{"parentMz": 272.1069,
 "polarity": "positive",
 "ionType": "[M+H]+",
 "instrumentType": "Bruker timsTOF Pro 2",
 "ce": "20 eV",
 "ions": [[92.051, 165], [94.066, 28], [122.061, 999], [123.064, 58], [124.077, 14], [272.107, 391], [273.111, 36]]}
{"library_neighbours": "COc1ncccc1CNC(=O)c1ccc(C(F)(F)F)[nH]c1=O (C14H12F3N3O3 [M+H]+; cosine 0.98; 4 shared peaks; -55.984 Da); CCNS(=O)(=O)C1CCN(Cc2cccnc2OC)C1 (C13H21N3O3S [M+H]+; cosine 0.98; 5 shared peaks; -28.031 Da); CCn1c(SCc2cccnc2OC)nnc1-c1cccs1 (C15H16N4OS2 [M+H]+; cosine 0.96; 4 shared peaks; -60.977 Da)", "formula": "C11H17N3O3S", "fragments": "122.061 C7H8NO+, 92.051 C6H6N+", "smiles": "COc1ncccc1CN1CCC(S(N)(=O)=O)C1"}
